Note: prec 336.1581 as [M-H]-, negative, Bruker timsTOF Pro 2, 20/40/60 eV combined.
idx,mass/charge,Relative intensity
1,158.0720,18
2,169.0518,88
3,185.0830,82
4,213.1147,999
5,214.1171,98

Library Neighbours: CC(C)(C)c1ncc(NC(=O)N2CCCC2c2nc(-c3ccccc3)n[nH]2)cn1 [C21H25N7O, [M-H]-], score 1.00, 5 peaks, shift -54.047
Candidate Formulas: C14H28NO6P (-0.1 ppm), C17H19N7O (+0.8 ppm), C14H25F2N3O2S (+5.4 ppm), C19H28ClNS (+6.8 ppm), C12H25FN5O3P (-7.5 ppm); 38 CHNOPSFCl formulas within 10 ppm
Formula: C17H19N7O
Fragments: 213.1147 C12H13N4-, 185.0830 C10H9N4-, 169.0518 C9H5N4-
Groups: urea, benzene ring, pyrrolidine, pyrazole
Smiles: Cn1ccc(NC(=O)N2CCCC2c2nc(-c3ccccc3)n[nH]2)n1
Name: N-(1-methyl-1H-pyrazol-3-yl)-2-(3-phenyl-1H-1,2,4-triazol-5-yl)pyrrolidine-1-carboxamide
